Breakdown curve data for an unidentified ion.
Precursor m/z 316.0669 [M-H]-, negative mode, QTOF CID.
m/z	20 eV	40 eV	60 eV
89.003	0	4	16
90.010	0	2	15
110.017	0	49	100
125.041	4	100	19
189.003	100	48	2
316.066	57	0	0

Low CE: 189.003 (C7H6FO3S-) most intense. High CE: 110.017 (C6H3FO-) most intense.
1. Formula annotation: C13H16FNO5S
2. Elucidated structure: COc1cc(S(=O)(=O)N2CCCCC2C(=O)O)ccc1F
